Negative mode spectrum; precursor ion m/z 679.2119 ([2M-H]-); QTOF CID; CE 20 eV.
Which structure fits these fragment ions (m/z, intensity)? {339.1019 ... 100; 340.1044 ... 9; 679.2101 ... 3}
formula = C15H20N2O5S
